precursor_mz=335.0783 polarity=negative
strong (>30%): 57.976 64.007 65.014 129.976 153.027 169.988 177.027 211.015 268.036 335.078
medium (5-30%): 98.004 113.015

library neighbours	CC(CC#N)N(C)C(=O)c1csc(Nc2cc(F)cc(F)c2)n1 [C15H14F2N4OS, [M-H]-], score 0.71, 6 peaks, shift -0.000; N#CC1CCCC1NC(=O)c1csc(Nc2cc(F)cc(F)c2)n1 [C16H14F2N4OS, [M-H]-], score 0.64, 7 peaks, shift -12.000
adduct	[M-H]-
neutral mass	336.0856
candidate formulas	C15H14F2N4OS (-0.2 ppm), C9H22ClFN4O2S2 (-0.3 ppm), C9H14ClFN8O3 (-1.7 ppm), C16H16O8 (+3.2 ppm); 50 CHNOPSFCl formulas within 5 ppm
formula	C15H14F2N4OS
fragments	268.036 C11H8F2N3OS-; 211.015 C9H5F2N2S-
rdbe	10
groups	amide, aniline nitrogen, nitrile, benzene ring, thiazole, aryl fluoride
smiles	n1c(C(=O)N(C)CC(C)C#N)csc1Nc1cc(F)cc(F)c1
instrument	Orbitrap ID-X, MSn scans merged into one pseudo-MS2
collision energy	stepped or merged NCE 20/30/40/60
